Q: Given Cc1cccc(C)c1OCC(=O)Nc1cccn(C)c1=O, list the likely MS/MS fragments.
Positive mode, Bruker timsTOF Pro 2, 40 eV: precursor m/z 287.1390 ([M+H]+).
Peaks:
(77.039,7) C6H5+; (79.054,10) C6H7+; (82.065,7) C5H8N+; (103.055,8) C8H7+; (105.070,91) C8H9+; (109.076,31) C6H9N2+; (124.063,21) C6H8N2O+; (125.071,12) C6H9N2O+; (135.081,12) C9H11O+; (137.071,100) C7H9N2O+; (148.063,39) C8H8N2O+; (165.066,10) C8H9N2O2+
